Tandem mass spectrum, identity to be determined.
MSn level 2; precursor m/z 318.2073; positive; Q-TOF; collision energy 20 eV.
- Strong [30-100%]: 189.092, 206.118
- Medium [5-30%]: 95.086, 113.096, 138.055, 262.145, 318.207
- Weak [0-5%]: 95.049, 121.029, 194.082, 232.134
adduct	[M+H]+
formula	C19H27NO3
smiles	CC1(C)CC(NC(=O)c2cccc(OC3CCCC3)c2)CCO1
